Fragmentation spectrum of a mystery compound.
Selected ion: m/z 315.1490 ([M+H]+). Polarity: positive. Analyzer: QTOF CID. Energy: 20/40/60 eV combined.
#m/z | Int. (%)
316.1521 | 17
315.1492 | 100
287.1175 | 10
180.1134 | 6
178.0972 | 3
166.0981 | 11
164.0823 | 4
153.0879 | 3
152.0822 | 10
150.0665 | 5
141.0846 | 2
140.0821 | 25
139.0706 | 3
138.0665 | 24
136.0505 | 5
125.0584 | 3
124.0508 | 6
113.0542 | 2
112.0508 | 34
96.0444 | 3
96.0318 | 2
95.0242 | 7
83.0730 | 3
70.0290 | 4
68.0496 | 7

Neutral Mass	314.1413
Fragments	166.0981 C8H12N3O+, 140.0821 C6H10N3O+, 138.0665 C6H8N3O+
Formula	C13H22N4O3S
Rdbe	5
Groups	aniline nitrogen, sulfonamide, piperazine, pyrimidine
Smiles	CCOc1ccnc(N2CCN(S(=O)(=O)CC)CC2C)n1
